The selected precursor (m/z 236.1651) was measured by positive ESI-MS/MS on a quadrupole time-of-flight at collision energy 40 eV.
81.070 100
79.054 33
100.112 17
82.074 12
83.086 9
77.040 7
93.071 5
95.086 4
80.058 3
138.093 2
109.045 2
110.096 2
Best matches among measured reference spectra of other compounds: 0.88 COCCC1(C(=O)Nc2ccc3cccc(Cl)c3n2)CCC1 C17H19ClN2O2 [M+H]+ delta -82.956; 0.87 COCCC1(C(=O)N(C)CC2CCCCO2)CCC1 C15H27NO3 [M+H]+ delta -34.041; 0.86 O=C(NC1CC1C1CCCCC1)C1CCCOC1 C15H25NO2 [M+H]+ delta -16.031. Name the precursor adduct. [M+H-H2O]+. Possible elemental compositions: C14H23NO3 (+2.3 ppm), C12H25F2NS (+3.2 ppm), C9H24ClN5O (+5.7 ppm), C8H24N5O2P (+6.4 ppm); 8 CHNOPSFCl formulas within 10 ppm. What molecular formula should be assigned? C14H23NO3. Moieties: carboxylic acid; amide. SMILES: CCC(CC)(CNC(=O)C1CC=CCC1)C(=O)O.
